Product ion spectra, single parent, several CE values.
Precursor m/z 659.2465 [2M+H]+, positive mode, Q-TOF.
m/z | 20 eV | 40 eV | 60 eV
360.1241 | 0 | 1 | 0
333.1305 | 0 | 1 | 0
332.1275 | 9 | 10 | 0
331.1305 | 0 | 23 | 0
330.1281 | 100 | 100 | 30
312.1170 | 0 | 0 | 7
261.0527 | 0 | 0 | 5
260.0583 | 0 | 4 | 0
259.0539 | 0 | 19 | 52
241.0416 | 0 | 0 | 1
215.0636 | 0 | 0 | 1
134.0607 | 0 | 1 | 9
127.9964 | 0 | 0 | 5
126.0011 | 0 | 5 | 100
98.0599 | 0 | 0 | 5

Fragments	126.0011 C5H4NOS+
Formula	C17H19N3O2S
Smiles	Cc1nc(C(=O)Nc2cccc(C(=O)N3CCCC3)c2C)cs1
